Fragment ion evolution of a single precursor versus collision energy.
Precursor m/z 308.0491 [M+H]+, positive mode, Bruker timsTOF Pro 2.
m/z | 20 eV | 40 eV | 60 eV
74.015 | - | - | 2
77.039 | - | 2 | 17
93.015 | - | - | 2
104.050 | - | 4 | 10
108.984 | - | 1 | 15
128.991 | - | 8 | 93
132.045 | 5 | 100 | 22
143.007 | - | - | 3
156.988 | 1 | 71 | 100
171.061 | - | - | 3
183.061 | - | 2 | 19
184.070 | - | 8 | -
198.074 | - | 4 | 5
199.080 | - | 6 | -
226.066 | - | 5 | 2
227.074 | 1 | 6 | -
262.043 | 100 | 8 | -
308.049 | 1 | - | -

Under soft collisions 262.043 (C14H10ClFNO+) leads; under hard collisions 156.988 (C7H3ClFO+) leads.
Elemental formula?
C15H11ClFNO3
Q: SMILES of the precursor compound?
C(C(=O)O)c1cccc(NC(=O)c2ccc(F)cc2Cl)c1
